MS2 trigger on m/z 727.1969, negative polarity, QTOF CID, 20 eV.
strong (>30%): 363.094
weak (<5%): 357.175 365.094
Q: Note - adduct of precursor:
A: [2M-H]-
Q: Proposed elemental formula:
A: C18H21ClN2O2S
Q: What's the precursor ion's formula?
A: C36H41Cl2N4O4S2-
Q: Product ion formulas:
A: 363.094 C18H20ClN2O2S-
